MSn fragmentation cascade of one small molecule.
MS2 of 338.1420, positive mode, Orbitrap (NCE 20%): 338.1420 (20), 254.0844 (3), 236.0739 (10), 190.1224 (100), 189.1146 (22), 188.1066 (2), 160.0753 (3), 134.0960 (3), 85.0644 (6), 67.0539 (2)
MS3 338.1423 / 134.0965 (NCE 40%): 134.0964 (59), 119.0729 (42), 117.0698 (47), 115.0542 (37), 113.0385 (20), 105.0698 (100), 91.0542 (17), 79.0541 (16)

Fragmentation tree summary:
C17H24NO4S+, minus C8H12O4S gives C9H12N+
Which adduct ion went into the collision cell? [M+H]+. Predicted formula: C17H23NO4S. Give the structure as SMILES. CC(C(=O)N1CCc2ccccc2C1)S(=O)(=O)C1CCOCC1.
